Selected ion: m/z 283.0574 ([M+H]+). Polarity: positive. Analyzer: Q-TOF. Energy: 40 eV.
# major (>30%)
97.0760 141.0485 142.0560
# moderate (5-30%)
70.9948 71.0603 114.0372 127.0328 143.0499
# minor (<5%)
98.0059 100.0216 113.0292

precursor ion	C12H15N2O2S2+
formula	C12H14N2O2S2
rdbe	7
name	4-[(benzenesulfonyl)methyl]-N,N-dimethyl-1,3-thiazol-2-amine
smiles	CN(C)c1nc(CS(=O)(=O)c2ccccc2)cs1
